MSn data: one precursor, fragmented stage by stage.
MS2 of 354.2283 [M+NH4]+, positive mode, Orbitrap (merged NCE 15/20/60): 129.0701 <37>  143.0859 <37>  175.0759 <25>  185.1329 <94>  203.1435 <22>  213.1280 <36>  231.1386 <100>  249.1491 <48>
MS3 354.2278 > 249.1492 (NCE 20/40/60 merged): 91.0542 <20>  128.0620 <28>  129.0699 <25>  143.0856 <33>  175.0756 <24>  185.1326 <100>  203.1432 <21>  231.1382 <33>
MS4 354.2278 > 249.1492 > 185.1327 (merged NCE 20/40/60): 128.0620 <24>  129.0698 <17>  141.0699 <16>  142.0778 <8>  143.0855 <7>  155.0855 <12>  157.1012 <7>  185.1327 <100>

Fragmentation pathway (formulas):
C19H32NO5+ -(C4H11NO2)-> C15H21O3+ -(CH4O3)-> C14H17+
1. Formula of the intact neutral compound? C19H28O5
2. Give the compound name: 6-O-Isobutyrylbritannilactone
3. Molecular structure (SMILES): C=C1C(=O)OC2CC(C)=C(C(C)CCCO)C(OC(=O)C(C)C)C12
